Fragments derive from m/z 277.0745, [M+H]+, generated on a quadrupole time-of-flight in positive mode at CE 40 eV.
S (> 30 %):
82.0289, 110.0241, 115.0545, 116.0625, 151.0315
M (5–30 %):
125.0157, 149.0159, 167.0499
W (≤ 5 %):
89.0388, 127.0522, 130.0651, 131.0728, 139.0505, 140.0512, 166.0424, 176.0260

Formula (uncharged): C14H13ClN2O2. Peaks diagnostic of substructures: 125.0157 = chlorobenzyl. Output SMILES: Cc1cc(C(=O)NC2CC2c2cccc(Cl)c2)on1.
